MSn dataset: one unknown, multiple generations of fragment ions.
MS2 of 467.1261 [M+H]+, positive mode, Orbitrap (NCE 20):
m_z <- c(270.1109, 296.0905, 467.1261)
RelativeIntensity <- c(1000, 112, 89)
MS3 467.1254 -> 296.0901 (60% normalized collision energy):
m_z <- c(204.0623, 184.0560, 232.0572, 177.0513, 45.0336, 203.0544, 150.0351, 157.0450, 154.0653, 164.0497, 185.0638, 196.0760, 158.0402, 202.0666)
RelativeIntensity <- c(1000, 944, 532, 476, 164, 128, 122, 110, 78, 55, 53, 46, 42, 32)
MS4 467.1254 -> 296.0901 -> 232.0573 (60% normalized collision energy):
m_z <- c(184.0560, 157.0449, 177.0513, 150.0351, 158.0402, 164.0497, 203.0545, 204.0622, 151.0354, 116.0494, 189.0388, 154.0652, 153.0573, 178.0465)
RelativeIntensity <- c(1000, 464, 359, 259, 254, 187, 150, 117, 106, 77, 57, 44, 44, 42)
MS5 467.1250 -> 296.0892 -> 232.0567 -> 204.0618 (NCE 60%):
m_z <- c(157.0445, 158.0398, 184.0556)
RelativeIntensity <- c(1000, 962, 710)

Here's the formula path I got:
C22H22F3N2O4S+ -(C7H9NO2S)-> C15H13F3NO2+ -(C2H5FO)-> C13H8F2NO+ -(CO)-> C12H8F2N+
Q: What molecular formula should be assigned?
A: C22H21F3N2O4S
Q: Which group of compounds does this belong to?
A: Anilides
Q: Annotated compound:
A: Esaxerenone
Q: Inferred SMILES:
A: Cc1c(C(=O)Nc2ccc(S(C)(=O)=O)cc2)cn(CCO)c1-c1ccccc1C(F)(F)F
